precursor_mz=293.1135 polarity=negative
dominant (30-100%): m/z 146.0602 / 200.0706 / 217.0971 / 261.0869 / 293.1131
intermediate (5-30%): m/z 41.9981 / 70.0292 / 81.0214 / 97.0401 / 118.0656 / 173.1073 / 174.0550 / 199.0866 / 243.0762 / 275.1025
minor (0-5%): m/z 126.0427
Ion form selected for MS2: [M-H]-. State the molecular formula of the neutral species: C14H18N2O5. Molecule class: Carboxylic acids and derivatives / Amino acids, peptides, and analogues. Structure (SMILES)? COC(=O)C(Cc1ccccc1)NC(=O)C(N)CC(=O)O. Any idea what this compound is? aspartame. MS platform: Orbitrap ID-X. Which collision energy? merged NCE 15/20/60.
